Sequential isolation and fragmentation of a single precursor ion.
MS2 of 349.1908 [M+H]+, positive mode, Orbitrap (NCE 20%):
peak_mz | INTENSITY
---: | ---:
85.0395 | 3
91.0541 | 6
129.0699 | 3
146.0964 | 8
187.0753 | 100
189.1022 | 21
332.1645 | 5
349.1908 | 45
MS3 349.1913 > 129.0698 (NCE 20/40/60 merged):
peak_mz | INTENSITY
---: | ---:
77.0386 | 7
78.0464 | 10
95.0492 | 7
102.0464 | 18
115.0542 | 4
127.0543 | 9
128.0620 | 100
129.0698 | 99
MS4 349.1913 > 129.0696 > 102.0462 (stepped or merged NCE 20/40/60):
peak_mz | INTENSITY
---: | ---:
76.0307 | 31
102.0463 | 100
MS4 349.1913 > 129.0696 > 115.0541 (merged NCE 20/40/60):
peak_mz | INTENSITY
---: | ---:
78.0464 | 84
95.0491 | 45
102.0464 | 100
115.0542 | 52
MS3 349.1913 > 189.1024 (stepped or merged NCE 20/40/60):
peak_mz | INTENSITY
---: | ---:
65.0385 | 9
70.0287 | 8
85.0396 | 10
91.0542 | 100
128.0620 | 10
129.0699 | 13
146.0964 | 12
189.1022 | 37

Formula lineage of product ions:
C22H25N2O2+ -(C12H16N2O2)-> C10H9+ -(C2H3)-> C8H6+
C22H25N2O2+ -(C12H16N2O2)-> C10H9+ -(CH2)-> C9H7+
C22H25N2O2+ -(C11H12O)-> C11H13N2O+
Formula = C22H24N2O2
Smiles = Cc1ccc(C)c2c(C)c(C(=O)N3CC(N)C(c4ccccc4)C3)oc12
